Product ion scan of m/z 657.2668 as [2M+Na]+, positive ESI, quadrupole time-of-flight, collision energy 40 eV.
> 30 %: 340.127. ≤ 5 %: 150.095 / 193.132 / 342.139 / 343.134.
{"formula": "C16H19N3O4", "smiles": "COC(=O)c1n[nH]c2ccc(NC(=O)COC3CCCC3)cc12"}
